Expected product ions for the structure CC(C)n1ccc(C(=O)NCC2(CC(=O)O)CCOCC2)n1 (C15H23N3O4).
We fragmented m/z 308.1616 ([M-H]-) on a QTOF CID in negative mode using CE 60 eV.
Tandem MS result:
65.0145  29.9, 66.0335  10.7, 67.0299  100.0, 93.0452  58.4, 109.0767  43.8
